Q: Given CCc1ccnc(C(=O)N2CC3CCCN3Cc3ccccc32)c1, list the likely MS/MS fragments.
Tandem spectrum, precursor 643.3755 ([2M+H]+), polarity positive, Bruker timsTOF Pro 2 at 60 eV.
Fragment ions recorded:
```
106.066 → 7 <C7H8N+>
144.081 → 8 <C10H10N+>
146.084 → 8 <C9H10N2+>
172.113 → 15 <C12H14N+>
188.131 → 7 <C12H16N2+>
203.119 → 10 <C12H15N2O+>
239.118 → 46 <C15H15N2O+>
253.136 → 31 <C16H17N2O+>
304.182 → 20 <C20H22N3+>
322.191 → 100 <C20H24N3O+>
```
